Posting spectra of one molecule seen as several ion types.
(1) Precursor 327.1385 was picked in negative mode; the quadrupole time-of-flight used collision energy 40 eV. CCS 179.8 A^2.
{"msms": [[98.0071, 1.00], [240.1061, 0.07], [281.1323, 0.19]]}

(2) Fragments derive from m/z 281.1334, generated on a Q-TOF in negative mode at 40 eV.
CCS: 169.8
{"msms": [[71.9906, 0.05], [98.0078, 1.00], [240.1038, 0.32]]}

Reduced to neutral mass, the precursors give 282.1403 from 327.1385 as [M+HCOO]-; 282.1407 from 281.1334 as [M-H]-.
FORMULA: C14H22N2O2S
FRAGMENTS: from the [M-H]- precursor, 98.0078 C4H4NS-
NAME: N-{[(2S,3R)-2-tert-butyloxolan-3-yl]methyl}-3-methyl-1,2-thiazole-4-carboxamide
SMILES: C1COC(C(C)(C)C)C1CNC(=O)c1csnc1C
